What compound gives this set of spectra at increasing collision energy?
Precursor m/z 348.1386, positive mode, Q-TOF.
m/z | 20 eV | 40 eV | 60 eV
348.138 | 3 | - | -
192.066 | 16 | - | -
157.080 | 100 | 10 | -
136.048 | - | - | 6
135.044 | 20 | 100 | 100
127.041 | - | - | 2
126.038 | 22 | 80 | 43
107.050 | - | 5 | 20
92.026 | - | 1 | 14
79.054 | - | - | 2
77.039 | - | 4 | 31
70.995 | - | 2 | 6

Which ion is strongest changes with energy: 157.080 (C7H13N2S+) at the low end, 135.044 (C8H7O2+) at the high end.
Adduct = [M+H]+
Fragments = 192.066 C10H10NO3+; 157.080 C7H13N2S+; 135.044 C8H7O2+; 126.038 C6H8NS+; 107.050 C7H7O+; 77.039 C6H5+
Formula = C17H21N3O3S
Smiles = CCc1nc(CN(C)C(=O)CNC(=O)c2ccc(OC)cc2)cs1
